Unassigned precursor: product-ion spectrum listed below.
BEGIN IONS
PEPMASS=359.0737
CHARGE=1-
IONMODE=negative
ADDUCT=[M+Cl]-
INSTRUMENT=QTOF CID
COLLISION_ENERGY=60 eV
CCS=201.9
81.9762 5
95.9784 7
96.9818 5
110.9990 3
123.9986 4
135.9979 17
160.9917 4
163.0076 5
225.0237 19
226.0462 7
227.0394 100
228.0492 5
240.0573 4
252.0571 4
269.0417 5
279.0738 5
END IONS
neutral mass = 324.1045
precursor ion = C17H16ClN4OS-
fragments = 227.0394 C11H7N4S-; 225.0237 C11H5N4S-; 135.9979 C5H2N3S-
formula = C17H16N4OS
rdbe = 12
groups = benzene ring; pyrimidine
smiles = c1ccc(-c2nsc3c(NC4CC5CCC4O5)ncnc23)cc1
